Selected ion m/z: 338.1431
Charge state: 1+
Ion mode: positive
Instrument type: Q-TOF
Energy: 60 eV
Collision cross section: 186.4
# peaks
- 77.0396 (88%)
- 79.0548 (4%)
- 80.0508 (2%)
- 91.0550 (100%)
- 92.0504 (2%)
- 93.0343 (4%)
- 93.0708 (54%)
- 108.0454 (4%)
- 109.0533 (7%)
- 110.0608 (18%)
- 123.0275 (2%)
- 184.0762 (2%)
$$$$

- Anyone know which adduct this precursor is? [M+H]+
- Molecular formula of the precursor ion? C17H24NO4S+
- Identify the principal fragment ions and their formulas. 93.0708 C7H9+, 91.0550 C7H7+, 77.0396 C6H5+
- what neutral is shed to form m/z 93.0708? C10H15NO4S
- Which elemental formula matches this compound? C17H23NO4S
- DBE: 7
- State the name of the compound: 6,6-dioxo-N-[4-(propan-2-yloxy)phenyl]-6lambda6-thiaspiro[2.5]octane-1-carboxamide
- Molecular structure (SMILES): CC(C)Oc1ccc(NC(=O)C2CC23CCS(=O)(=O)CC3)cc1
